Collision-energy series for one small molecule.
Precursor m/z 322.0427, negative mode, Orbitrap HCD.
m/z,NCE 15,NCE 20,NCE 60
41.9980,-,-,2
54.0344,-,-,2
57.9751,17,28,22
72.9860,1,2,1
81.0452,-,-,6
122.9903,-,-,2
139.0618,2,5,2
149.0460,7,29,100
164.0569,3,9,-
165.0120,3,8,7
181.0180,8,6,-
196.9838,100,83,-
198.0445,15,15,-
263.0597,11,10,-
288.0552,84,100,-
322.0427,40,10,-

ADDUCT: [M-H]-
FORMULA: C12H13N5O2S2
SMILES: Cn1nccc1C(=O)NC(=S)NNC(=O)Cc1cccs1
